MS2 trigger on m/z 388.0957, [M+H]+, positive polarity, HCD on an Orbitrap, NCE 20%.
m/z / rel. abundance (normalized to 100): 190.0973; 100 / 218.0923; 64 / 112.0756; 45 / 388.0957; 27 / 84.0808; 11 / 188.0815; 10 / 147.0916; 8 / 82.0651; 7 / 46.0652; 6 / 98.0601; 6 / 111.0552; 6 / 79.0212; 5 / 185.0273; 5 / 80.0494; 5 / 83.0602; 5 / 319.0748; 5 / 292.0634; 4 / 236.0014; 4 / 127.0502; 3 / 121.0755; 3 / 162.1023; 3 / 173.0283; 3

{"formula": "C18H15ClFN5O2", "smiles": "Cc1nc(C#N)c(N2CCC(c3nc(-c4ccc(Cl)cc4F)no3)CC2)o1"}
